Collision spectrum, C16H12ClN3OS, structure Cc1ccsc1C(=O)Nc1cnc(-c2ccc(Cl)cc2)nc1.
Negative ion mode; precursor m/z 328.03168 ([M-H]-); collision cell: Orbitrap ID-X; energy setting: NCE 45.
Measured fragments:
(97.01106,100.0)[C5H5S-] (230.01176,29.9)[C11H5ClN3O-] (328.03082,8.7)[C16H11ClN3OS-] (70.99551,5.3) (204.03249,3.4)[C10H7ClN3-]
